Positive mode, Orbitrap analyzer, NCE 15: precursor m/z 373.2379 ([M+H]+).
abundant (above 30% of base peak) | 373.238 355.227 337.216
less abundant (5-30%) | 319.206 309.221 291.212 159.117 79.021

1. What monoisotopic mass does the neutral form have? 372.2301
2. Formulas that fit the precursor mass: C23H32O4 (+1.5 ppm), C20H33FO5 (-1.6 ppm), C16H29F5N4 (-1.7 ppm); 18 CHNOPSFCl formulas within 5 ppm
3. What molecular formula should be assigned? C23H32O4
4. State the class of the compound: Lipids and lipid-like molecules > Steroids and steroid derivatives > Steroid lactones
5. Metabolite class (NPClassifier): Terpenoids > Steroids
6. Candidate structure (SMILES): C12(C)CCC3C(CC=C4CC(O)CCC43C)C1(O)CCC2C1=CC(=O)OC1
7. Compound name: Xysmalogenin
8. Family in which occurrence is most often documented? Apocynaceae
